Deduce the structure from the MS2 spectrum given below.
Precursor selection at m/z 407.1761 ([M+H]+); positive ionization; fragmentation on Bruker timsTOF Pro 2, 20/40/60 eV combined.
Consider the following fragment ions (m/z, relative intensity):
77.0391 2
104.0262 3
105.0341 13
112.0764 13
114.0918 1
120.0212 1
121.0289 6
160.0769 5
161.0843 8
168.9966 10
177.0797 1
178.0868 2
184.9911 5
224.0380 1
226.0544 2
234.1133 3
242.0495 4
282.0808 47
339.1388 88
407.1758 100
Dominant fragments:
339.1388 C16H23N2O4S+; 282.0808 C13H16NO4S+; 105.0341 C7H5O+
Which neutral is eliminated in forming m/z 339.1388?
C3H4N2
Predicted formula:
C19H26N4O4S
rdbe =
9
Structure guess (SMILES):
n1(CCCNC(=O)c2cccc(S(=O)(=O)N3CC(C)OC(C)C3)c2)ccnc1
